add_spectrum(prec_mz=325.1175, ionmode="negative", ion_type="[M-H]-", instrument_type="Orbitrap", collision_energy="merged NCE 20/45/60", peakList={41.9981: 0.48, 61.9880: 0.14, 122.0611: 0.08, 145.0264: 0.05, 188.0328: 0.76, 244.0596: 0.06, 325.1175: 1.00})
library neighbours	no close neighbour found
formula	C16H17F3N2O2
fragments	244.0596 C11H9F3NO2-, 188.0328 C8H5F3NO-, 145.0264 C7H4F3-, 122.0611 C7H8NO-, 41.9981 CNO-
smiles	Cn1cccc1C(O)CCNC(=O)c1cccc(C(F)(F)F)c1
